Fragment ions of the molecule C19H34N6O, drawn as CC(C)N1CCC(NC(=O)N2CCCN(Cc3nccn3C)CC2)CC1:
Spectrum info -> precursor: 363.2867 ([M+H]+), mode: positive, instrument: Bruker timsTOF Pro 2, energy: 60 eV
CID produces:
(82.0657, 15) / (84.0816, 100) / (95.0613, 60) / (113.1083, 35) / (124.1123, 10) / (126.1287, 25) / (127.0877, 75) / (169.1343, 98)
Ion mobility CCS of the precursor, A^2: 189.0
